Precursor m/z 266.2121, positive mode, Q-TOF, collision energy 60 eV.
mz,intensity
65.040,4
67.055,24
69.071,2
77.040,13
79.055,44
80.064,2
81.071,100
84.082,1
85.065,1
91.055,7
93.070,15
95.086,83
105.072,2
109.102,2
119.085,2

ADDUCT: [M+H]+
FORMULA: C16H27NO2
SMILES: CC1COCC1NC(=O)C1CCC2CCCCC2C1
